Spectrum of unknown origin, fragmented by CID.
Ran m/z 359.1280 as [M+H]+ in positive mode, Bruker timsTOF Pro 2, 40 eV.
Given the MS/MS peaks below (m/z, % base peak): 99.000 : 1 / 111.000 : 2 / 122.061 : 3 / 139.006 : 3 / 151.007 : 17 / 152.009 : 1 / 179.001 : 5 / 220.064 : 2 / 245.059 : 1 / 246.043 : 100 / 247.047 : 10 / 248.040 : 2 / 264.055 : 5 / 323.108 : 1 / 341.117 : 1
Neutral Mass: 358.1197
Precursor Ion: C18H20ClN4O2+
Fragments: 246.043 C12H9ClN3O+
Formula: C18H19ClN4O2
Rdbe: 11
Groups: amide, alcohol, benzene ring, pyrrolidine, aryl chloride
Smiles: O=C(c1nc(C2CC2)n(-c2ccccc2Cl)n1)N1CC(O)C2(CC2)C1
Name: 5-[1-(2-chlorophenyl)-5-cyclopropyl-1H-1,2,4-triazole-3-carbonyl]-5-azaspiro[2.4]heptan-7-ol
